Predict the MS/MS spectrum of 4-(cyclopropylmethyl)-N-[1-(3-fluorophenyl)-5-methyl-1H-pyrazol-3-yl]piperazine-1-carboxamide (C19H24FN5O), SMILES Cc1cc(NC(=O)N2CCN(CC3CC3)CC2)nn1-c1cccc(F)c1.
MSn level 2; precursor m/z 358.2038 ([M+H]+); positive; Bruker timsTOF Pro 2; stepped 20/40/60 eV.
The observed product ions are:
mz,intensity
135.0488,5
141.1391,32
148.0565,6
149.0537,4
150.0720,2
151.0680,2
175.0663,3
218.0737,100
